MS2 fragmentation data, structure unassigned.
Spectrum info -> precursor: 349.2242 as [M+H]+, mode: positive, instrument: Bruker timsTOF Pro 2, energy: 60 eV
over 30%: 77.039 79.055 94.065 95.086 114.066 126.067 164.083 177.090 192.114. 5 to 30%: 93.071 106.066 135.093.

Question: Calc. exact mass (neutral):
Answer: 348.2161
Question: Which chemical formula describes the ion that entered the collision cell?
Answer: C18H29N4O3+
Question: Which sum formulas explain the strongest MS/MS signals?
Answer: 192.114 C10H14N3O+; 95.086 C7H11+; 79.055 C6H7+
Question: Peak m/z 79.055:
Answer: C6H7+
Question: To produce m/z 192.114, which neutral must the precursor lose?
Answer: C8H15NO2
Question: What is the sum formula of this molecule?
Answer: C18H28N4O3
Question: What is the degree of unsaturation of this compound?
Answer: 7
Question: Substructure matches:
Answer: amide, alcohol
Question: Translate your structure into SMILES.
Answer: Cn1nc(C2CC(O)C(CNC(=O)CC3=CCCCC3)C2)n(C)c1=O
